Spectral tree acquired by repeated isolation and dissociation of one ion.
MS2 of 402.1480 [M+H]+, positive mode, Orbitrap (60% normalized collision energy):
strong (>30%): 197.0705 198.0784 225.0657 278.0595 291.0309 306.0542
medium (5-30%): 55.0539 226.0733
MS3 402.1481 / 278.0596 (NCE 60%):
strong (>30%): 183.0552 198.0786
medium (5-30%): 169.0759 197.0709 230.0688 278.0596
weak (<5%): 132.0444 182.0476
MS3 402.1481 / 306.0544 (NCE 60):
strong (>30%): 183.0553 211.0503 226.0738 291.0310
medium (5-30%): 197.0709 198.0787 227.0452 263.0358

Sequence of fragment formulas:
C20H24N3O4S+, minus C8H12O gives C12H12N3O3S+
C20H24N3O4S+, minus C7H12 gives C13H12N3O4S+
Formula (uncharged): C20H23N3O4S. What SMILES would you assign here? CN1C(=O)c2cc(S(=O)(=O)NC3CCCCCC3)ccc2Oc2cccnc21. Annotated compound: N-cycloheptyl-11-methyl-10-oxo-10,11-dihydropyrido[3,2-b][1,4]benzoxazepine-8-sulfonamide.
